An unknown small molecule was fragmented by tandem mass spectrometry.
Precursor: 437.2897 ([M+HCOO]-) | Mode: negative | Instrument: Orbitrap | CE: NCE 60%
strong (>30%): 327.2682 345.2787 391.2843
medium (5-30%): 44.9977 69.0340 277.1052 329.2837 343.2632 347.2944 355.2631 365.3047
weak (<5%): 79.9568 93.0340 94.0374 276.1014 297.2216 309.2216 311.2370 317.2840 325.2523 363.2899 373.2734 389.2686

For [M+HCOO]- the neutral molecule weighs 437.2897 - 44.9982 = 392.2915.
9 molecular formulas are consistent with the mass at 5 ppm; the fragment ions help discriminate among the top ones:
C18H41N4O3P -0.3 ppm, 58%
C25H41FS +0.5 ppm, 60%
C19H41ClN4O2 -0.8 ppm, 58%
C24H40O4 -3.0 ppm, 89%
C17H40N6O2S -4.7 ppm, 82%
With C24H40O4, the peak at m/z 327.2682 becomes C23H35O-; with C17H40N6O2S it stays unassigned.
With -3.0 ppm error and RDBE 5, C24H40O4 fits the fragments better than the alternatives.
Fragment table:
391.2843 C24H39O4-, loss of formic acid from the adduct (CH2O2)
355.2631 C24H35O2-, loss of CH6O4
345.2787 C23H37O2-, loss of C2H4O4
343.2632 C23H35O2-, loss of C2H6O4
327.2682 C23H35O-, loss of C2H6O5
Fragmentation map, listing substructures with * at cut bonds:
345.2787 *CCC(C)C1CCC2C3CCC4CC(O)CCC4(C)C3CC(O)C12C
So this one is Deoxycholic acid, C24H40O4, with SMILES CC(CCC(=O)O)C1CCC2C3CCC4CC(O)CCC4(C)C3CC(O)C12C.
Class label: Lipids and lipid-like molecules > Steroids and steroid derivatives > Bile acids, alcohols and derivatives
Best-known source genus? Homo
